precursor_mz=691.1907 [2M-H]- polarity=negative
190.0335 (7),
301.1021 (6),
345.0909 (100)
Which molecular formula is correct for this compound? C17H18N2O4S. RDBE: 10. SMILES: COc1ccccc1-c1nc(C(=O)N2CCC(C)(C(=O)O)C2)cs1. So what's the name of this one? 1-[2-(2-methoxyphenyl)-1,3-thiazole-4-carbonyl]-3-methylpyrrolidine-3-carboxylic acid. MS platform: Bruker timsTOF Pro 2. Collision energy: 40 eV. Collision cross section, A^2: 238.7.
